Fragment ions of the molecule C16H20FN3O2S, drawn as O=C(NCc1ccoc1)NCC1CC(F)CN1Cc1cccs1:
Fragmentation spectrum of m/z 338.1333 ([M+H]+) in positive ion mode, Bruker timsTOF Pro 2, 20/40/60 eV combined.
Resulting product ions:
strong (>30%): 97.011
medium (5-30%): 102.072 119.098 177.037 198.075 215.102 241.081 338.133
weak (<5%): 145.077 194.064
